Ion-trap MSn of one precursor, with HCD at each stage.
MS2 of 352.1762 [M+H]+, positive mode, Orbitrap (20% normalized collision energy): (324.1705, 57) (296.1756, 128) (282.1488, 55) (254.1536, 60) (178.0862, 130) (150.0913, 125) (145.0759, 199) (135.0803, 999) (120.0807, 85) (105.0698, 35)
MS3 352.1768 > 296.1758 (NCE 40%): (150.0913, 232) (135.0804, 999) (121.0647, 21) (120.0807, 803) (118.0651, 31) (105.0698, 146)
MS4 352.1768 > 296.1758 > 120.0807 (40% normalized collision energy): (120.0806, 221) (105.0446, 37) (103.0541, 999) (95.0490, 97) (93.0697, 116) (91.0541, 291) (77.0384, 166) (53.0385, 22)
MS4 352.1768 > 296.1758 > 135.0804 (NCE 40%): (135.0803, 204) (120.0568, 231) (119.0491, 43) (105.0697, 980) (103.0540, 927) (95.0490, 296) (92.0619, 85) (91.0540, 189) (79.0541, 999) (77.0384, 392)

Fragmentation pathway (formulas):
C19H22N5O2+ -(CN2O)-> C18H22N3O+ -(C10H12N2O)-> C8H10N+
C19H22N5O2+ -(CN2O)-> C18H22N3O+ -(C9H11N3)-> C9H11O+
1. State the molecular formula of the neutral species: C19H21N5O2
2. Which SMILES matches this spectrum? COc1ccc(CCNC(=O)C(Cc2ccccc2)n2cnnn2)cc1
